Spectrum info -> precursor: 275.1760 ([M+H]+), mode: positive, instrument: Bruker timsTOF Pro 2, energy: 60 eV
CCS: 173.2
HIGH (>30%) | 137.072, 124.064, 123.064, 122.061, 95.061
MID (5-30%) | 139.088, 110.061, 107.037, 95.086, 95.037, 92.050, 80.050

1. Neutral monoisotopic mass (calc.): 274.1681
2. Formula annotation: C16H22N2O2
3. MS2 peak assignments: 137.072 C7H9N2O+, 124.064 C6H8N2O+, 122.061 C7H8NO+, 95.061 C5H7N2+, 80.050 C5H6N+
4. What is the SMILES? COc1cncc(CNC(=O)CC2CC3CCC2C3)c1
